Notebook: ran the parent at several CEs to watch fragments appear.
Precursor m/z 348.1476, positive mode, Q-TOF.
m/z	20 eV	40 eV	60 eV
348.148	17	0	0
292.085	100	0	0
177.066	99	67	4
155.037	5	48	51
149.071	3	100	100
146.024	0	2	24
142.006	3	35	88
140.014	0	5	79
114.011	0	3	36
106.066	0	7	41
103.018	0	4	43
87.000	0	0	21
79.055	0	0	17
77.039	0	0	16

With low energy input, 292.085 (C14H15ClN3O2+) is the prominent product ion; with high energy input, 149.071 (C8H9N2O+) is.
- Selected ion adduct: [M+H]+
- Product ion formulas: 292.085 C14H15ClN3O2+, 177.066 C9H9N2O2+, 155.037 C7H8ClN2+, 149.071 C8H9N2O+, 142.006 C6H5ClNO+, 140.014 C9H2NO+, 114.011 C5H5ClN+, 106.066 C7H8N+
- Formula: C18H22ClN3O2
- SMILES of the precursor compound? C(=O)(c1cc(Cl)cn1C)N(C)c1ccc(C(=O)NC(C)(C)C)cc1
